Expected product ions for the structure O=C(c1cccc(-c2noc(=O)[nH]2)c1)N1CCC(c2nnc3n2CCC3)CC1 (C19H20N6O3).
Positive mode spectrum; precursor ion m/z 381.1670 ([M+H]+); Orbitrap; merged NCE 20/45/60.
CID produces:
short (≤ 5 %): 81.0331,108.0441,337.1766,338.1610
medium (5–30 %): 82.0649,110.0711,117.0444,135.0550,146.0233,161.0343,191.1290,193.1446
tall (> 30 %): 90.0335,145.0394,189.0293,381.1664
